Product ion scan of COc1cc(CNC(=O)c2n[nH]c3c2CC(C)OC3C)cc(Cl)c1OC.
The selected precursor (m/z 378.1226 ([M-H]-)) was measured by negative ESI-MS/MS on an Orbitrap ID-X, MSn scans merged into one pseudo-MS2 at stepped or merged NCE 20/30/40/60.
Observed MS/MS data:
ions:
  41.014: 2
  52.019: 7
  54.035: 7
  80.050: 3
  105.022: 3
  107.061: 100
  133.016: 3
  151.087: 26
  168.993: 90
  170.001: 3
  184.016: 22
  196.043: 3
  334.095: 15
  378.121: 24
